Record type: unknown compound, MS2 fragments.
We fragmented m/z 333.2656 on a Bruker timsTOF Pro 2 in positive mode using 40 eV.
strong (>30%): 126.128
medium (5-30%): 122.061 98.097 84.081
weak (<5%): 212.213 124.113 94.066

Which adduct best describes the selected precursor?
[M+H]+
Composition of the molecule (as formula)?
C19H32N4O
Proposed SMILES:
CCCN1CCC(N2CCN(Cc3nc(C)ccc3O)CC2)CC1
